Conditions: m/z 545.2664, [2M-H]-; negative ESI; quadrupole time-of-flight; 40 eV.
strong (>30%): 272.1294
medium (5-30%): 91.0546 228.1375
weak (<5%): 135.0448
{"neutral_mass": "273.1365", "precursor_ion": "C32H37N2O6-", "formula": "C16H19NO3", "groups": "carboxylic acid; amide; benzene ring", "smiles": "O=C(Cc1cccc(C(=O)O)c1)NCC1(C2CC2)CC1", "name": "3-{[({[1,1'-bi(cyclopropane)]-1-yl}methyl)carbamoyl]methyl}benzoic acid"}
